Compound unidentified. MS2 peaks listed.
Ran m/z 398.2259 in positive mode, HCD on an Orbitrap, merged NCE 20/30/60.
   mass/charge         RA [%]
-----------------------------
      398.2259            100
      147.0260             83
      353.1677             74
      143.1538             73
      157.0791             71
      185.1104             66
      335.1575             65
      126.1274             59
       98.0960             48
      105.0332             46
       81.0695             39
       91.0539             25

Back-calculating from [M+H]+, 398.2259 - 1.0073 yields a neutral mass of 397.2186 Da.
Within 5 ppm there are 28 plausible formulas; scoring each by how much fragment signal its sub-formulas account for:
C15H27N9O4 +0.1 ppm, 79%
C23H31N3OS -0.4 ppm, 100%
C13H29F2N9OS +0.6 ppm, 80%
C20H32FN3O2S -3.3 ppm, 100%
C16H28FN9S +3.5 ppm, 81%
Tie-break: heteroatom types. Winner C23H31N3OS (-0.4 ppm, RDBE 10); runner-up C20H32FN3O2S needs more element kinds.
Consistent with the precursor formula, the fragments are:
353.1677 C21H25N2OS+, loss of dimethylamine or ethylamine (C2H7N)
335.1575 C21H23N2S+, loss of C2H9NO
185.1104 C9H17N2S+, loss of C14H15NO
157.0791 C7H13N2S+, loss of C16H19NO
143.1538 C8H19N2+, loss of C15H13NOS
126.1274 C8H16N+, loss of C15H16N2OS
98.0960 C6H12N+, loss of C17H20N2OS
Output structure CN(C)C1CCCCC1NC(=S)NC(c1ccccc1)C(O)c1ccccc1, formula C23H31N3OS.
Be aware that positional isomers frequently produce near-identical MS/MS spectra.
